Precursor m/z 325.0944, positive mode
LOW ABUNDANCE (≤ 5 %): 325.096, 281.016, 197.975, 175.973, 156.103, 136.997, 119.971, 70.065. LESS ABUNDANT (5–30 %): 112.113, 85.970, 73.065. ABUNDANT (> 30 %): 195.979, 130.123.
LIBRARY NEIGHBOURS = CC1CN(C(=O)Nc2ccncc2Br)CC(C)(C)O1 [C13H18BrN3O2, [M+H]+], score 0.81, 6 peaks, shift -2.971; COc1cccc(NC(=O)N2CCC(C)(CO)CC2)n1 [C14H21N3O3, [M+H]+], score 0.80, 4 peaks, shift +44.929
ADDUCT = [M+H]+
FORMULA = C11H15F3N4O2S
PRECURSOR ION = C11H16F3N4O2S+
FRAGMENTS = 195.979 C4HF3N3OS+, 130.123 C7H16NO+, 112.113 C7H14N+, 73.065 C4H9O+
SMILES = O=C(Nc1nnc(C(F)(F)F)s1)N(CCCCO)C1CC1
INSTRUMENT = Bruker timsTOF Pro 2
COLLISION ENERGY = 20/40/60 eV combined
CCS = 165.7
